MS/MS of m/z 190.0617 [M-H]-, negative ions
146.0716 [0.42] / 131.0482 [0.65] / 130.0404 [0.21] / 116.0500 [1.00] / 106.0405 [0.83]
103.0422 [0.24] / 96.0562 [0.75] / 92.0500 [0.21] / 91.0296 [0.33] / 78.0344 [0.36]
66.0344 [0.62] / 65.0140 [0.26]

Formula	C9H9N3O2
Rdbe	7
Smiles	Cc1cc2ncc(C(=O)O)c(C)n2n1
Instrument	Orbitrap ID-X
Collision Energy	60% (normalized)
